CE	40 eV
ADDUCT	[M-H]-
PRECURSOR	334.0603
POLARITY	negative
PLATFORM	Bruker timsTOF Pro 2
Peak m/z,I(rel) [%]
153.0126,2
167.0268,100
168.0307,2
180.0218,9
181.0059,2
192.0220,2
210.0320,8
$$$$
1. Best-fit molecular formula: C15H14ClN3O4
2. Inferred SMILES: O=C(O)Cn1ccc(NC(=O)C2COc3ccc(Cl)cc3C2)n1
